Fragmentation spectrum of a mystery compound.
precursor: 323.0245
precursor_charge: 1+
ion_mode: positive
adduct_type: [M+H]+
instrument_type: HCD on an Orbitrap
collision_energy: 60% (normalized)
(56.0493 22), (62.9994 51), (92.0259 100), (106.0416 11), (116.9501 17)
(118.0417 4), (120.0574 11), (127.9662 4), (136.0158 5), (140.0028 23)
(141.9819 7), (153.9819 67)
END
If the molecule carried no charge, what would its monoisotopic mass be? 322.0171. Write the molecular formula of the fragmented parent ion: C9H19Cl3N2O2P+. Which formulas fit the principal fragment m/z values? 153.9819 C3H6ClNO2P+; 141.9819 C2H6ClNO2P+; 140.0028 C4H8Cl2N+; 120.0574 C4H11NOP+; 106.0416 C3H9NOP+; 92.0259 C2H7NOP+; 62.9994 CH4OP+; 56.0493 C3H6N+. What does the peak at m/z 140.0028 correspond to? C4H8Cl2N+. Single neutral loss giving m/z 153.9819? C6H13Cl2N. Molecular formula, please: C9H18Cl3N2O2P. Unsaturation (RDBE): 1. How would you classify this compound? Oxazaphosphinanes / Isofamides. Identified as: Trofosfamide. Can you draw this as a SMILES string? O=P1(N(CCCl)CCCl)OCCCN1CCCl.
